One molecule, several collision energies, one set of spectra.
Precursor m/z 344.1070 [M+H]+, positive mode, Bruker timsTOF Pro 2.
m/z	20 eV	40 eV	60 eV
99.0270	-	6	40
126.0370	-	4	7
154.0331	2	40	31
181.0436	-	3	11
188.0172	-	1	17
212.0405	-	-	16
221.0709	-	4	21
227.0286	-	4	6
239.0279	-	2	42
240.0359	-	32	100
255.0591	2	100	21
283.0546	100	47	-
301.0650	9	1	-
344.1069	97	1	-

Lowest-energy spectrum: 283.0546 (C15H11N2O2S+) on top. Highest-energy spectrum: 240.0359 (C13H8N2OS+) on top.
1. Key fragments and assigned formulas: 283.0546 C15H11N2O2S+, 255.0591 C14H11N2OS+, 240.0359 C13H8N2OS+, 239.0279 C13H7N2OS+, 212.0405 C12H8N2S+, 181.0436 C8H9N2OS+
2. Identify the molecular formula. C17H17N3O3S
3. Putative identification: 3-({6-ethylthieno[2,3-d]pyrimidin-4-yl}oxy)-N-(2-hydroxyethyl)benzamide
4. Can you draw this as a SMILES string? CCc1cc2c(Oc3cccc(C(=O)NCCO)c3)ncnc2s1
